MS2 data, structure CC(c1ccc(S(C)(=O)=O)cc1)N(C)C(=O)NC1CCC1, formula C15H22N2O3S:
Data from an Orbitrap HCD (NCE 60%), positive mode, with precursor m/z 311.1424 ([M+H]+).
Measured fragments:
55.0540 (24, C4H7+), 72.0804 (8, C4H10N+), 91.0539 (16, C7H7+), 93.0695 (28), 95.0488 (10), 103.0538 (20, C8H7+), 104.0617 (9, C8H8+), 121.0644 (100)
